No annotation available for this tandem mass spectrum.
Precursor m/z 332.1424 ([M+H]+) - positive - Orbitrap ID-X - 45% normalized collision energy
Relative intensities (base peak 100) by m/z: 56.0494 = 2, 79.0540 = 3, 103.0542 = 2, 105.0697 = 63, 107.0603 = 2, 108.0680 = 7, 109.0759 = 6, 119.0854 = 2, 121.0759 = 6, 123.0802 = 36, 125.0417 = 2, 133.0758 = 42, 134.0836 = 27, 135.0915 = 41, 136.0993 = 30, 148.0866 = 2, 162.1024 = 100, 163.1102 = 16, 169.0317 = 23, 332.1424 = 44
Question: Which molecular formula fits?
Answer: C17H21N3O2S
Question: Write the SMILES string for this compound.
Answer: Cc1ccc(C)c(S(=O)(=O)N2CCn3nc4c(c3C2)CCC4)c1
